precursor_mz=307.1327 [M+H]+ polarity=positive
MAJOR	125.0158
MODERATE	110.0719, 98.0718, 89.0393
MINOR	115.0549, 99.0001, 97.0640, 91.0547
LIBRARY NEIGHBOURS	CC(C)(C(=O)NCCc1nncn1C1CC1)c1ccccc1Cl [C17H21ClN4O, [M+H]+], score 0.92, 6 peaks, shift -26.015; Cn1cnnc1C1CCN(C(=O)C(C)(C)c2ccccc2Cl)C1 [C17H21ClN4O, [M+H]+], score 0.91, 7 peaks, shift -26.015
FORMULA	C15H19ClN4O
FRAGMENTS	125.0158 C7H6Cl+, 110.0719 C5H8N3+, 98.0718 C4H8N3+
DIAGNOSTIC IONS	125.0158 = chlorobenzyl
GROUPS	amide, benzene ring, aryl chloride
SMILES	c1cccc(Cl)c1C(C)(C)C(=O)NCCc1nncn1C
INSTRUMENT	Bruker timsTOF Pro 2
COLLISION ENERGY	60 eV
CCS	169.0
